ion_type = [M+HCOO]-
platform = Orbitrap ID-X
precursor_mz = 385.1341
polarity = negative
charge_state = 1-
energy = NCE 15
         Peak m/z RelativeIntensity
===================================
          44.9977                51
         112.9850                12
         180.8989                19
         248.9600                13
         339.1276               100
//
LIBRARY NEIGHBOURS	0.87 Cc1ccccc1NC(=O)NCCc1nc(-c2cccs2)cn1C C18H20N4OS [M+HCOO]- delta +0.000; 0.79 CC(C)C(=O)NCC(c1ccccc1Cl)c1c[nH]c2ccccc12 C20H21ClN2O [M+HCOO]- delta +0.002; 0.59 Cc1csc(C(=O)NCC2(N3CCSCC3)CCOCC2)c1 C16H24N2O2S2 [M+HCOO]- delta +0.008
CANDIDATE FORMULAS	C18H20N4OS (+0.3 ppm), C14H23ClF2N2O3 (-1.9 ppm), C15H27ClFO3P (-3.4 ppm), C13H15F3N8 (-3.8 ppm); 31 CHNOPSFCl formulas within 5 ppm
FORMULA	C18H20N4OS
FRAGMENTS	339.1276 C18H19N4OS-
RDBE	11
SMILES	c1ccncc1CNC(=O)CN(C)c1nc2c(C)ccc(C)c2s1
